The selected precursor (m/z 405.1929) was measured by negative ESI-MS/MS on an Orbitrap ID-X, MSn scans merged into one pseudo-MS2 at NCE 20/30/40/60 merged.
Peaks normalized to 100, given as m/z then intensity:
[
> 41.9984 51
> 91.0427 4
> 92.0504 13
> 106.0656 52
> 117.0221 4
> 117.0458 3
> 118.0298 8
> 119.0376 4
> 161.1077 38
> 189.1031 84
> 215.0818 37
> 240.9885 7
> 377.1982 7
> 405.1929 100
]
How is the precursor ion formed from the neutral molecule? [M-H]-. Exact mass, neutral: 406.2005. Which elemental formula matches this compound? C23H26N4O3. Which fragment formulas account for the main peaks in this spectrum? 215.0818 C12H11N2O2-, 189.1031 C11H13N2O-, 161.1077 C10H13N2-, 106.0656 C7H8N-, 41.9984 CNO-. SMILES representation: N1(c2ccccc2)CCN(C(=O)C(=O)Nc2ccc(C(=O)N3CCCC3)cc2)CC1.
